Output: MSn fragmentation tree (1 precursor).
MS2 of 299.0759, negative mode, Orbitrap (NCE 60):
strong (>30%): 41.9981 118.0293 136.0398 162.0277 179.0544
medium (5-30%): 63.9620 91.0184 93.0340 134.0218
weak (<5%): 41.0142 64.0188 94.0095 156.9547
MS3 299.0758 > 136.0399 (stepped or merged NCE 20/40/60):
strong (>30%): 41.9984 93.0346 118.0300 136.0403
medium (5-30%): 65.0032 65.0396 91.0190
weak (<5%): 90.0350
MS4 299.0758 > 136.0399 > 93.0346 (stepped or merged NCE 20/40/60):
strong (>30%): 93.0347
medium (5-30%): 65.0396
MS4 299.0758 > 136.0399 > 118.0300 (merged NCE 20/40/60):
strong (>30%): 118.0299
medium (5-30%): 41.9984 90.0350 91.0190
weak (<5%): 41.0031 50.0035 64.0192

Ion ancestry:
C12H10F3N4O2- -(C5H4F3N3)-> C7H6NO2- -(CHNO)-> C6H5O-
C12H10F3N4O2- -(C5H4F3N3)-> C7H6NO2- -(H2O)-> C7H4NO-
1. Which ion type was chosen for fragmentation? [M-H]-
2. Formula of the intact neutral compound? C12H11F3N4O2
3. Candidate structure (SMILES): CC(NC(=O)c1ccccc1O)c1nc(C(F)(F)F)n[nH]1
